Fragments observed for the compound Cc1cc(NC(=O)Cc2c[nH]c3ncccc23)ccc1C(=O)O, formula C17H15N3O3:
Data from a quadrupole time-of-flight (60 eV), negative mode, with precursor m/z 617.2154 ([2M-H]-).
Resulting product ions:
Ion m/z|Relative intensity|assignment
106.0658|0.23|C7H8N-
129.0486|0.08|
131.0617|1.00|C8H7N2-
132.0586|0.03|
264.1145|0.63|C16H14N3O-
308.1026|0.07|C17H14N3O3-
Collision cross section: 241.7
